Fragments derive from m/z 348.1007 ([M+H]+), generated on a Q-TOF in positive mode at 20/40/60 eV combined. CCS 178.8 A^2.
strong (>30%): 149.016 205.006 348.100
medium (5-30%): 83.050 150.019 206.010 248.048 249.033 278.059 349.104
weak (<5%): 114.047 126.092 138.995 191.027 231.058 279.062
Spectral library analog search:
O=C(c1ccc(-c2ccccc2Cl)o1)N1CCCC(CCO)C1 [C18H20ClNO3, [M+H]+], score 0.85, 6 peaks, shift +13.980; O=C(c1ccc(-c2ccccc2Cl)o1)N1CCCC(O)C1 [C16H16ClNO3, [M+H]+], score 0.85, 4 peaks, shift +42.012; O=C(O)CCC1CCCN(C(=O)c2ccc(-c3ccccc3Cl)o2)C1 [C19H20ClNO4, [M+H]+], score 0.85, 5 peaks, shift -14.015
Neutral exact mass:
347.0924
Possible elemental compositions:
C18H18ClNO4 (+2.8 ppm), C16H20ClF2NOS (+3.5 ppm), C13H24ClF2NOS2 (-6.2 ppm), C13H27Cl2NOS2 (+6.7 ppm); 88 CHNOPSFCl formulas within 10 ppm
What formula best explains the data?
C18H18ClNO4
Which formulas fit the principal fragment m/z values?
205.006 C11H6ClO2+, 149.016 C9H6Cl+, 83.050 C5H7O+
Structural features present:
amide; benzene ring; morpholine; furan; aryl chloride
Which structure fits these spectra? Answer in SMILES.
O=C(c1ccc(-c2ccccc2Cl)o1)N1CCOC2(CCOC2)C1
